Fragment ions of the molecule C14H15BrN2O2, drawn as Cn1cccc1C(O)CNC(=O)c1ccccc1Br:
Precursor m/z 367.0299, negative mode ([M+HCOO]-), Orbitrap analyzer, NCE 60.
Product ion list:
# +++ [30-100%]
44.9976,78.9182
# ++ [5-30%]
41.9980
